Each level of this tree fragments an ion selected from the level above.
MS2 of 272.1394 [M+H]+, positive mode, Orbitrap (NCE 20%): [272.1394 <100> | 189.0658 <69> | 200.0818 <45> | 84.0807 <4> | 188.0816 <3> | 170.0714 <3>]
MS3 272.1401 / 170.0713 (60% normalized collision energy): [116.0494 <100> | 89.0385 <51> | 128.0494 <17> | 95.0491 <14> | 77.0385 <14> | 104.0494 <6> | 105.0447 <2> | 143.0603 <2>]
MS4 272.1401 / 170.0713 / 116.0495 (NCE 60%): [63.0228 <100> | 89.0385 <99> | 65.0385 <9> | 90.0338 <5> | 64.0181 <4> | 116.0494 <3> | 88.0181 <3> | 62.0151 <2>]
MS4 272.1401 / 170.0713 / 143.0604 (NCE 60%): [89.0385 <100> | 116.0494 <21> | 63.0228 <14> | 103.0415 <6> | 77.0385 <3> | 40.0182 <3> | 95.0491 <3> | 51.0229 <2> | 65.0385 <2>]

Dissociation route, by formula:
C15H18N3O2+, minus C5H10O2 gives C10H8N3+, minus C2H2N2 gives C8H6N+
C15H18N3O2+, minus C5H10O2 gives C10H8N3+, minus CHN gives C9H7N2+
1. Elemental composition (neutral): C15H17N3O2
2. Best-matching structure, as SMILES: CC1(CNC(=O)c2cnc(-c3ccccc3)[nH]2)COC1
